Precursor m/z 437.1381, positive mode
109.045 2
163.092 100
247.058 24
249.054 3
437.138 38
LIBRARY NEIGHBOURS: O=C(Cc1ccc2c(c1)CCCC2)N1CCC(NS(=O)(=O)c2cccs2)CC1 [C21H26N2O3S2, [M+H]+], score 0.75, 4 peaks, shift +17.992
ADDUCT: [M+H]+
CANDIDATE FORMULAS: C13H22ClFN10O2S (-2.8 ppm), C21H25FN2O3S2 (+4.0 ppm), C14H24ClF3N4O6 (-6.5 ppm), C29H18F2O2 (+7.7 ppm); 255 CHNOPSFCl formulas within 10 ppm
FORMULA: C21H25FN2O3S2
FRAGMENTS: 163.092 C11H12F+
RDBE: 10
SMILES: O=C(N1CCC(NS(=O)(=O)c2cccs2)CC1)C1(c2ccccc2F)CCCC1
INSTRUMENT: Bruker timsTOF Pro 2
COLLISION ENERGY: 20 eV
CCS: 198.2
